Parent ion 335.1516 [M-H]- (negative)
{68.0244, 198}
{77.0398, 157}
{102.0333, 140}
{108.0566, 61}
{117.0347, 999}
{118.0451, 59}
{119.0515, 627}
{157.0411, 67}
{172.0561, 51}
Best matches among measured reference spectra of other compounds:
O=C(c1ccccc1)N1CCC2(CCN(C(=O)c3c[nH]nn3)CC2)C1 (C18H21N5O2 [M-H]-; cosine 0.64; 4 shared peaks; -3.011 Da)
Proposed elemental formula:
C19H20N4O2
rdbe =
12
Deduced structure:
COC(C)(C(=O)Nc1cccc(Cn2cncn2)c1)c1ccccc1
Instrument:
Bruker timsTOF Pro 2
Which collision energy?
60 eV
CCS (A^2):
187.2
